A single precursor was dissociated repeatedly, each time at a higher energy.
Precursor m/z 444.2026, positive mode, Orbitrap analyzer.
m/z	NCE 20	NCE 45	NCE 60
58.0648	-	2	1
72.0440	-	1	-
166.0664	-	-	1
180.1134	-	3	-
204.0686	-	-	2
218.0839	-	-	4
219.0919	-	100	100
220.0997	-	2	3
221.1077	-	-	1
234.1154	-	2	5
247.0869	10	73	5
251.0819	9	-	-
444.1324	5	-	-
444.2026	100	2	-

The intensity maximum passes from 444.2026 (C25H26N5O3+) at low energy to 219.0919 (C15H11N2+) at high energy.
What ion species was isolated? [M+H]+
Suggest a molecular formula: C25H25N5O3
Structure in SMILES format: Cc1ccc2nc(-c3cccnc3)cc(C(=O)N3CCCC3CC3(C)NC(=O)NC3=O)c2c1
